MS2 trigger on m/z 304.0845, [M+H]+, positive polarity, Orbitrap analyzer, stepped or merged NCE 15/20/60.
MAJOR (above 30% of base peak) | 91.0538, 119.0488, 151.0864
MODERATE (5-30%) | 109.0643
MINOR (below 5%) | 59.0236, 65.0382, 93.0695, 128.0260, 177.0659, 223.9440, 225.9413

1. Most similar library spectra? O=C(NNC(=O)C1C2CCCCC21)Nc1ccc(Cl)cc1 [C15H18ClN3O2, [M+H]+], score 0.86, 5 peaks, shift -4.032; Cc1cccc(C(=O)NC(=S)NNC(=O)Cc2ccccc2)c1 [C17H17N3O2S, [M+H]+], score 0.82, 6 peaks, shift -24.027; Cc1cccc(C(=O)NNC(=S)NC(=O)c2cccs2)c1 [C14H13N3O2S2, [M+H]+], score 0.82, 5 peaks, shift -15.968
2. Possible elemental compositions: C14H14N3O3P (-0.2 ppm), C15H14ClN3O2 (-0.8 ppm), C12H18Cl2F3N (+1.3 ppm), C8H11ClFN9O (+4.3 ppm); 21 CHNOPSFCl formulas within 5 ppm
3. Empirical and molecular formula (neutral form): C15H14ClN3O2
4. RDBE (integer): 10
5. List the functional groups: amide; urea; benzene ring; aryl chloride
6. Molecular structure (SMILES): Cc1ccccc1C(=O)NNC(=O)Nc1ccc(Cl)cc1
